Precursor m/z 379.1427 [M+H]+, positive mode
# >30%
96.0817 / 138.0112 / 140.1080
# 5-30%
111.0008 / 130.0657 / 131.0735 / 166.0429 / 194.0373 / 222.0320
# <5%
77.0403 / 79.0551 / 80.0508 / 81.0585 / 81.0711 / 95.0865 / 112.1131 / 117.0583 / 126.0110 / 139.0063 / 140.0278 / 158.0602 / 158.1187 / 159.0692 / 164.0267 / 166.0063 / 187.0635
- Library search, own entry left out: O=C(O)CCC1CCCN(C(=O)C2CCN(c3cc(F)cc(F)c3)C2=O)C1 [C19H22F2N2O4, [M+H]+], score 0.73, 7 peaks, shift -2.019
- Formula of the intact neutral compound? C19H23ClN2O4
- RDBE: 9
- Key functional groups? carboxylic acid, amide, lactam, benzene ring, piperidine, aryl chloride
- SMILES: C(CC(=O)O)C1CCCN(C(=O)C2CCN(c3ccc(Cl)cc3)C2=O)C1
- Which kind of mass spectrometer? Bruker timsTOF Pro 2
- CE: 60 eV
- CCS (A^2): 190.7
